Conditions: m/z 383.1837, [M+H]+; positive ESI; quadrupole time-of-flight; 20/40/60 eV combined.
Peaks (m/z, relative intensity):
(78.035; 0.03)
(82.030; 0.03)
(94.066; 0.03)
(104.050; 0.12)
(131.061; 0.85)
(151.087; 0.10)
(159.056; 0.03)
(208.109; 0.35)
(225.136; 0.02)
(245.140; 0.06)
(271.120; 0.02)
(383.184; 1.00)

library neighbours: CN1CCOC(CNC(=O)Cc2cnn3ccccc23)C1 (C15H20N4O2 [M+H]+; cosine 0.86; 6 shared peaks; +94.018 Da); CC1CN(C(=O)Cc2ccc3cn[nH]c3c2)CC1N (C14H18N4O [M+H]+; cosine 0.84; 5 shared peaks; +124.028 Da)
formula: C19H22N6O3
smiles: Cn1c(N2CCC(NC(=O)Cc3cnn4ccccc34)C2)cc(=O)n(C)c1=O
